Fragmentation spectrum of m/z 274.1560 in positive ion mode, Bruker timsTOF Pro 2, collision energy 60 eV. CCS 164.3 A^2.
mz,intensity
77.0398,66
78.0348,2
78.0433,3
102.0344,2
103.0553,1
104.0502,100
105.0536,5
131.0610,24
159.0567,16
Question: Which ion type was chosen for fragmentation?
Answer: [M+H]+
Question: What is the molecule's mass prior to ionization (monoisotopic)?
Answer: 273.1477
Question: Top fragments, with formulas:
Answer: 159.0567 C9H7N2O+, 131.0610 C8H7N2+, 104.0502 C7H6N+, 77.0398 C6H5+
Question: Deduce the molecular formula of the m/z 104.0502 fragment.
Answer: C7H6N+
Question: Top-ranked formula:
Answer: C15H19N3O2
Question: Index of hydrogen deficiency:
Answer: 8
Question: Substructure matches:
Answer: amide, alcohol, benzene ring, piperidine, pyrazole
Question: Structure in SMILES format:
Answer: Cc1cc(C(=O)N2CCC(CO)CC2)c2n[nH]cc2c1
Question: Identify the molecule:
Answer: [1-(5-methyl-2H-indazole-7-carbonyl)piperidin-4-yl]methanol
